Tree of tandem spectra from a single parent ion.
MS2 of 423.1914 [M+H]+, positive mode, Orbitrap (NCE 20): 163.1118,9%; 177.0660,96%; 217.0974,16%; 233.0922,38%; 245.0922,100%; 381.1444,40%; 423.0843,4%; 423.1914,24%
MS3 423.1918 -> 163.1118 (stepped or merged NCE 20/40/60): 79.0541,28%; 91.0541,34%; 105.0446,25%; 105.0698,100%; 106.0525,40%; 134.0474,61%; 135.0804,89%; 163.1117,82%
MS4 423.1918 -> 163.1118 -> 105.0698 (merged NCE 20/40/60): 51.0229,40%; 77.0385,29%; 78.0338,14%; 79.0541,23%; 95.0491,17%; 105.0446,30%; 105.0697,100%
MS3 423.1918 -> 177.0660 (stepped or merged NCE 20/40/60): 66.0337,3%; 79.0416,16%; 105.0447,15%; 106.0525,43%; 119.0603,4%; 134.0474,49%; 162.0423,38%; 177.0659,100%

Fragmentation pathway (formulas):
C24H27N2O5+ -(C13H12N2O4)-> C11H15O+ -(C3H6O)-> C8H9+
C24H27N2O5+ -(C15H18O3)-> C9H9N2O2+
Chemical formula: C24H26N2O5. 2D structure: COc1ccc(NC(=O)c2ccco2)cc1NC(=O)COc1cc(C)ccc1C(C)C.
